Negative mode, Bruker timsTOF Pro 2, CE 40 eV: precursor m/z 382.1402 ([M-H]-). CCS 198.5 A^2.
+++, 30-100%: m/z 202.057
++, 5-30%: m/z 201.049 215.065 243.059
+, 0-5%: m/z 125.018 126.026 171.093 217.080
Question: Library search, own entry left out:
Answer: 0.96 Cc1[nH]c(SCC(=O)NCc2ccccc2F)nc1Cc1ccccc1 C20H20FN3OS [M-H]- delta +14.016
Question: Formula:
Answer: C21H22FN3OS
Question: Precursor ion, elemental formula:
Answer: C21H21FN3OS-
Question: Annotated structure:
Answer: [nH]1c(SCC(=O)NCCc2ccccc2F)nc(Cc2ccccc2)c1C
